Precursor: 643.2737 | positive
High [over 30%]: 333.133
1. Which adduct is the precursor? [2M+Na]+
2. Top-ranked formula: C17H18N4O2
3. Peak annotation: 333.133 C17H18N4NaO2+
4. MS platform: Bruker timsTOF Pro 2
5. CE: 60 eV
6. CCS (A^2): 241.8
